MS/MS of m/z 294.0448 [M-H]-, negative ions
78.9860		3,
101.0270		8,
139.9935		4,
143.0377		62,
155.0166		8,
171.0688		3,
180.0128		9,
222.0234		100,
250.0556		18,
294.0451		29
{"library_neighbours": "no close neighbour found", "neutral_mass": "295.0514", "formula": "C13H13NO5S", "fragments": "250.0556 C12H12NO3S-; 222.0234 C10H8NO3S-; 180.0128 C8H6NO2S-; 155.0166 C7H7O2S-; 139.9935 C6H4O2S-", "smiles": "CS(=O)(=O)c1ccc(-c2cnc(CCC(=O)O)o2)cc1", "instrument": "Bruker timsTOF Pro 2", "collision_energy": "stepped 20/40/60 eV"}
